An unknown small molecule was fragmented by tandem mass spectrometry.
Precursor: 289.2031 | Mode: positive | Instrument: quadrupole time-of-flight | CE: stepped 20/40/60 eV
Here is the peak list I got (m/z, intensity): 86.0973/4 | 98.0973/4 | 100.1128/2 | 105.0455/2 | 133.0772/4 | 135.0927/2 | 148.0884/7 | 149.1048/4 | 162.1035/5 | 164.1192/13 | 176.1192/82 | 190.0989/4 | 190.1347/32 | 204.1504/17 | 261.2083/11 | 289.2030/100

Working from [M+H]+: M = 289.2031 - 1.0073 = 288.1958 Da.
Filtering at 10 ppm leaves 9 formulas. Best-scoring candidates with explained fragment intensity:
C13H25FN4O2 -1.1 ppm, 7%
C16H24N4O +2.8 ppm, 98%
C15H28O5 +7.5 ppm, 5%
C9H21FN10 +8.2 ppm, 81%
C16H24N4O accounts for m/z 261.2083 as C15H25N4+, something the runner-up C9H21FN10 cannot do.
Fragments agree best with C16H24N4O, which has 7 rings plus double bonds and a +2.8 ppm error.
Fragment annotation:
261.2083 C15H25N4+, loss of carbon monoxide (CO)
204.1504 C12H18N3+, loss of C4H7NO
190.1347 C11H16N3+, loss of C5H9NO
176.1192 C10H14N3+, loss of C6H11NO
164.1192 C9H14N3+, loss of C7H11NO
162.1035 C9H12N3+, loss of C7H13NO
148.0884 C8H10N3+, loss of C8H15NO
Bond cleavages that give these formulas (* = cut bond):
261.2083 *CN(CCCN(*)CCC)c1ncc2c(n1)CCCC2
204.1504 *CCCN(C*)c1ncc2c(n1)CCCC2
148.0884 *N(*)c1ncc2c(n1)CCCC2
Thus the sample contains 1-propyl-4-(5,6,7,8-tetrahydroquinazolin-2-yl)-1,4-diazepan-2-one (C16H24N4O), drawn as CCCN1CCCN(c2ncc3c(n2)CCCC3)CC1=O.
